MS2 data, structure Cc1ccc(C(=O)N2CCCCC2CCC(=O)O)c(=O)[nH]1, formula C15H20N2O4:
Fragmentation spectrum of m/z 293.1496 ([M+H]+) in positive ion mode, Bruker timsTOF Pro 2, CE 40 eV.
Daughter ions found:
| Product m/z | height |
| --- | --- |
| 80.0502 | 6 |
| 108.0448 | 14 |
| 136.0397 | 100 |
| 140.1075 | 14 |
| 158.1182 | 9 |
CCS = 164.9
